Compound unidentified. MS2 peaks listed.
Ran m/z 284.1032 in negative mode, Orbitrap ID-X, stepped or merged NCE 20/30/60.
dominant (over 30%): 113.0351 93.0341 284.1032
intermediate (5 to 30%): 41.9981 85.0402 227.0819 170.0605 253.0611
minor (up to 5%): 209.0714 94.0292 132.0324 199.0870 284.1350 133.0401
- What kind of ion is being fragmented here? [M-H]-
- Determine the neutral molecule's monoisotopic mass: 285.1113
- PRECURSOR_FORMULA: C15H14N3O3-
- Main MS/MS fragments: 227.0819 C13H11N2O2-, 113.0351 C4H5N2O2-, 93.0341 C6H5O-, 85.0402 C3H5N2O-, 41.9981 CNO-
- what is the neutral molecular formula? C15H15N3O3
- Can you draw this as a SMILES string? CNC(=O)CNC(=O)c1ccnc(Oc2ccccc2)c1
